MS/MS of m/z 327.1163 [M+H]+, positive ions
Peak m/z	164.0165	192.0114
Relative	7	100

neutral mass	326.1089
candidate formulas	C9H20FN6O2PS (0.0 ppm), C12H17F3N2O5 (+0.2 ppm), C18H18N2O2S (+0.4 ppm), C17H20ClFO3 (+1.6 ppm); 31 CHNOPSFCl formulas within 5 ppm
formula	C18H18N2O2S
fragments	192.0114 C9H6NO2S+, 164.0165 C8H6NOS+
groups	amide, benzene ring, pyridine, thiophene
name	2-{4-OXO-4H,5H-THIENO[3,2-C]PYRIDIN-5-YL}-N-[3-(PROPAN-2-YL)PHENYL]ACETAMIDE
smiles	CC(C)c1cccc(NC(=O)Cn2ccc3sccc3c2=O)c1
instrument	Orbitrap ID-X
collision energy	NCE 20
